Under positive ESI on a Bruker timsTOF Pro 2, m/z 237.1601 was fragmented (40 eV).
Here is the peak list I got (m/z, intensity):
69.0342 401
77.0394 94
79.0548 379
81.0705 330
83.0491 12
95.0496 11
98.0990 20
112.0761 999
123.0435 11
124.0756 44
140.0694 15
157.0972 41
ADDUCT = [M+H-CH3OH]+
PRECURSOR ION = C13H21N2O2+
FORMULA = C14H24N2O3
SMILES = COC1(CCNC(=O)C2CC(C)CC(=O)N2)CCC1
